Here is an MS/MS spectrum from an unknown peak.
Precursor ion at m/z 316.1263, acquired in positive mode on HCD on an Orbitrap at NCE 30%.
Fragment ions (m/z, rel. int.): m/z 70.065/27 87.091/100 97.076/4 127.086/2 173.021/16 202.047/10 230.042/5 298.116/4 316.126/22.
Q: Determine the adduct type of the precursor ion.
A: [M+H]+
Q: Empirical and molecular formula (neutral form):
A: C14H16F3N3O2
Q: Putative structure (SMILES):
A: C1CC(NC(=O)CNC(=O)c2cccc(C(F)(F)F)c2)CN1
